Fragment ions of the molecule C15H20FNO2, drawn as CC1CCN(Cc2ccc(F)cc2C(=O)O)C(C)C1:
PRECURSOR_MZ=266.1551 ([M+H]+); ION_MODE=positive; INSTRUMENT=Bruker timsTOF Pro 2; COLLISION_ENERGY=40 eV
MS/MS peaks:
153.0351:999[C8H6FO2+] 97.0455:186[C6H6F+] 151.0196:67[C8H4FO2+] 77.0394:44 164.0511:31[C9H7FNO+] 114.1282:28[C7H16N+] 112.1127:26[C7H14N+] 125.0403:23[C7H6FO+] 109.0453:23[C7H6F+]
CCS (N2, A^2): 156.8
